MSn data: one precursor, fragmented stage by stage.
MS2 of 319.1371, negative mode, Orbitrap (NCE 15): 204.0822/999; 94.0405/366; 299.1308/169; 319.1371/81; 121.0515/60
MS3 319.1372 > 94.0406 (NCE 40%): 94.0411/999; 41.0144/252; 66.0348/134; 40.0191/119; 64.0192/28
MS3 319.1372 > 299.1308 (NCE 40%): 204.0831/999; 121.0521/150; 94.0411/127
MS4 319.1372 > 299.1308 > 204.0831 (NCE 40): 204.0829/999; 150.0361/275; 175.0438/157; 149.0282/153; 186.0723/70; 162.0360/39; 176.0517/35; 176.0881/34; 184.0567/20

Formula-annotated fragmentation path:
C16H17F2N4O- -(C12H13F2NO)-> C4H4N3-
C16H17F2N4O- -(FH)-> C16H16FN4O- -(C4H5N3)-> C12H11FNO-
Adduct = [M-H]-
Formula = C16H18F2N4O
Smiles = CC(NC(=O)C1(c2ccc(F)cc2F)CCCC1)c1ncn[nH]1
